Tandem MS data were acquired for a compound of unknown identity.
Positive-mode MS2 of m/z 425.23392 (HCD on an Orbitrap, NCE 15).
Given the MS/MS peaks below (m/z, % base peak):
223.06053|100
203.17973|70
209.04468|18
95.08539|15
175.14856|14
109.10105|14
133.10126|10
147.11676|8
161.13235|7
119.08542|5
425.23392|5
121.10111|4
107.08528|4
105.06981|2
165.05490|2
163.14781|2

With [M+H-H2O]+ as the ion type, we get M = 425.23392 + 17.0033 = 442.2372.
Neutral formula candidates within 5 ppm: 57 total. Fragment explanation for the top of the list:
C16H35FN6O5S -0.4 ppm, 100%
C23H35FO7 +1.2 ppm, 100%
C19H34N6O4S +2.2 ppm, 100%
C17H36F2N6OS2 +2.7 ppm, 100%
C26H34O6 +3.8 ppm, 100%
Fragment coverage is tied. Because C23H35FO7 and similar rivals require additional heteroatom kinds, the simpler C26H34O6 is chosen (+3.8 ppm; RDBE 10).
Breaking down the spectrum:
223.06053 C11H11O5+, loss of C15H22
209.04468 C10H9O5+, loss of C16H24
203.17973 C15H23+, loss of C11H10O5
175.14856 C13H19+, loss of C13H14O5
95.08539 C7H11+, loss of C19H22O5
Substructure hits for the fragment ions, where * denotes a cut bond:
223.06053 *Oc1c(OC)cc2ccc(=O)oc2c1OC
203.17973 *CC1C(C)=CCC2C(C)(C)C(*)CCC12C
How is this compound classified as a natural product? Shikimates and Phenylpropanoids > Coumarins
Reported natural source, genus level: Achillea
So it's COc1cc2ccc(=O)oc2c(OC)c1OCC1C(C)=CCC2C(C)(C)C(O)CCC12C, which fits C26H34O6.
Configuration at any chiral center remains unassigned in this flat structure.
